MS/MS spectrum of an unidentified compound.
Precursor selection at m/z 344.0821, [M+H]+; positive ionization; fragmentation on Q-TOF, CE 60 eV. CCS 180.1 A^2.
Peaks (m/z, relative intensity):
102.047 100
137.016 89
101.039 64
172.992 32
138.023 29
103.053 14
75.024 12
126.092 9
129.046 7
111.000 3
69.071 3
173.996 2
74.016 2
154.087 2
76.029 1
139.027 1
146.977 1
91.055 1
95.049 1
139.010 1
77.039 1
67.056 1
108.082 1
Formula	C16H19Cl2NO3
Smiles	CN(C(=O)C1CCC(C(=O)O)C1)C(C)c1ccc(Cl)c(Cl)c1
Name	rac-(1R,3S)-3-{[1-(3,4-dichlorophenyl)ethyl](methyl)carbamoyl}cyclopentane-1-carboxylic acid
